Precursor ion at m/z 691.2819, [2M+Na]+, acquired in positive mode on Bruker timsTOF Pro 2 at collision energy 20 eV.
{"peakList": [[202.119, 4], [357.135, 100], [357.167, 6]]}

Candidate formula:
C16H22N4O2S
MS2 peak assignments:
202.119 C11H17NNaO+
Putative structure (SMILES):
CCc1nnc(NC(=O)NC(c2ccccc2)C(C)(C)CO)s1
